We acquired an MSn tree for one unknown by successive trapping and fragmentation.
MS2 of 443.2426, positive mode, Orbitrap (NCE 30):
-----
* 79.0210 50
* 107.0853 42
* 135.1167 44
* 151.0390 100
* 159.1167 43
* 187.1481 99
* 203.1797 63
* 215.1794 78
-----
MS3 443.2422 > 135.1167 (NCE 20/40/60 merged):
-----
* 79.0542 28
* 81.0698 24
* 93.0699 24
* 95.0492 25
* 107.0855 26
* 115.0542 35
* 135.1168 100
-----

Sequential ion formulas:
C26H35O6+ -(C16H20O6)-> C10H15+
Q: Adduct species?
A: [M+H]+
Q: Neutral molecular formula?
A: C26H34O6
Q: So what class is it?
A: Steroids and steroid derivatives / Steroid lactones
Q: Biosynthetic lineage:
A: Terpenoids > Steroids
Q: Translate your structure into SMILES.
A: CC(=O)OC1C(c2ccc(=O)oc2)C2(C)CCC3C(CCC4CC(O)CCC43C)C23OC13
Q: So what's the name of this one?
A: Cinobufagin
